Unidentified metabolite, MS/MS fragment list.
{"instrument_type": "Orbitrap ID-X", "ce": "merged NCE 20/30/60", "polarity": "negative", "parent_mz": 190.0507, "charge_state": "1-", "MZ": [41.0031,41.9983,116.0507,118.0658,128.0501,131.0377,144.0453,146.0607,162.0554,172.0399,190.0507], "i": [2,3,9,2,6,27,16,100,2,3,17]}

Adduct [M-H]- -> M = 190.0507 + 1.0073 = 191.0580 Da
How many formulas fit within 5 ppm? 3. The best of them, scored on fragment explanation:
C8H11F2NS -0.3 ppm, 1%
C10H9NO3 -1.4 ppm, 100%
C5H10ClN5O +3.1 ppm, 22%
Anyone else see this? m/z 146.0607 fits C9H8NO- from C10H9NO3 but nothing from C5H10ClN5O.
Formula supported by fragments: C10H9NO3, -1.4 ppm, RDBE 7.
Main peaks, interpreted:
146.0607 C9H8NO-, loss of carbon dioxide (CO2)
144.0453 C9H6NO-, loss of formic acid (or H2O + CO) (CH2O2)
131.0377 C8H5NO-, loss of C2H3O2
128.0501 C9H6N-, loss of CH2O3
116.0507 C8H6N-, loss of C2H2O3
Each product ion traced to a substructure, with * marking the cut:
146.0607 *CC1C(=O)Nc2ccccc21
144.0453 *CC1C(=O)Nc2ccccc21
131.0377 *C1C(=O)Nc2ccccc21
Which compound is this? Oxindole-3-acetic acid, C10H9NO3, SMILES O=C(O)CC1C(=O)Nc2ccccc21.
Class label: Organoheterocyclic compounds / Indoles and derivatives
